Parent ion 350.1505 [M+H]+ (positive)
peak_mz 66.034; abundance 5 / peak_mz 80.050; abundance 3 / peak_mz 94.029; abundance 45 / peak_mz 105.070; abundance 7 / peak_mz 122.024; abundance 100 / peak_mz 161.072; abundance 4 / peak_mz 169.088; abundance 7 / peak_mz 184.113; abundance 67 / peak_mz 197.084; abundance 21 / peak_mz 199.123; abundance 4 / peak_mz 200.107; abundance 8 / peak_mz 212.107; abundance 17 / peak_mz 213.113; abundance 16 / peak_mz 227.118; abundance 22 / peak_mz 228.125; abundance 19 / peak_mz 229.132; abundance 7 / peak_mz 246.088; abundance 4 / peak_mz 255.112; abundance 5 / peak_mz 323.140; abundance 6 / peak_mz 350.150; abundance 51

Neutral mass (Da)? 349.1426
Top-ranked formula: C20H19N3O3
Translate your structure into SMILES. Cc1ccc(Oc2cc(CNC(=O)c3cc[nH]c(=O)c3)ccn2)cc1C
Library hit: N-{[2-(3,4-dimethylphenoxy)pyridin-4-yl]methyl}-2-oxo-1,2-dihydropyridine-4-carboxamide
Instrument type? Bruker timsTOF Pro 2
Collision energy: 40 eV
CCS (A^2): 183.8
